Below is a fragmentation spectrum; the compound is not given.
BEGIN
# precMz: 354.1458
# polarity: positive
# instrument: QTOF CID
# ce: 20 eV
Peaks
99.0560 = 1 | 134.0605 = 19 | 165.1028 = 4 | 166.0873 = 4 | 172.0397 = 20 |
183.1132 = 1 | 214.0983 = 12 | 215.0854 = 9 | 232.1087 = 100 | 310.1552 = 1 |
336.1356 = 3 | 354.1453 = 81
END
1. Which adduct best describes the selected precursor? [M+H]+
2. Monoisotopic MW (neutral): 353.1376
3. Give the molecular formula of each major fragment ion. 232.1087 C12H14N3O2+; 214.0983 C12H12N3O+; 172.0397 C10H6NO2+; 165.1028 C9H13N2O+; 134.0605 C8H8NO+
4. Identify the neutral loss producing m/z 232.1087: C7H6O2
5. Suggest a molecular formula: C19H19N3O4
6. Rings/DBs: 12
7. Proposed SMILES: O=C1NCCN(C(=O)CCc2ccoc2)C1Cc1nc2ccccc2o1
